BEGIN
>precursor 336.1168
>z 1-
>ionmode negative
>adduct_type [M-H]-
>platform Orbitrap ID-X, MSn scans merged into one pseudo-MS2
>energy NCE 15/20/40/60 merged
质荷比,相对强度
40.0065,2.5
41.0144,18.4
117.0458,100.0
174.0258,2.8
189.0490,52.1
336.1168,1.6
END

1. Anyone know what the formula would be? C19H19N3OS
2. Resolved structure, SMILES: Cc1cccc(NC(=O)Cc2csc(Nc3ccccc3)n2)c1C
